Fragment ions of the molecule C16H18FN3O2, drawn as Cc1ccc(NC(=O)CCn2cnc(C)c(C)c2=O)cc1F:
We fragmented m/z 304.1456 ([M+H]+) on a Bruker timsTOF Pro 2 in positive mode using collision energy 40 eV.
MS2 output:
124.056(999)
125.072(945)
152.051(478)
180.083(199)
179.082(145)
152.088(101)
98.061(94)
138.071(62)
97.045(59)
109.046(52)
162.072(30)
107.061(28)
137.065(26)
